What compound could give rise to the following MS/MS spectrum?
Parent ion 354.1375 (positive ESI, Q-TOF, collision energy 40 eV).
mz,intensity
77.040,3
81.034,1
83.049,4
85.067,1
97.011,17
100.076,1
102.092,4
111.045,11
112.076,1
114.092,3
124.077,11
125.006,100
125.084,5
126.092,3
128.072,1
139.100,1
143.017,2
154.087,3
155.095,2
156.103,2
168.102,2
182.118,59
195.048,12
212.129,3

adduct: [M+H]+
formula: C17H23NO5S
groups: amide; sulfone; benzene ring; morpholine
smiles: CC1COCCN1C(=O)C1(S(=O)(=O)c2ccccc2)CCOCC1
